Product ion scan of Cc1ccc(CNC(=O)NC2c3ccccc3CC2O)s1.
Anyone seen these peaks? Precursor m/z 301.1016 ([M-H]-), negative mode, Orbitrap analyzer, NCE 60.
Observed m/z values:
41.9980 | 1000 [CNO-] / 44.0137 | 671 [CH2NO-] / 88.0398 | 549 [C3H6NO2-] / 130.0656 | 995 [C9H8N-]
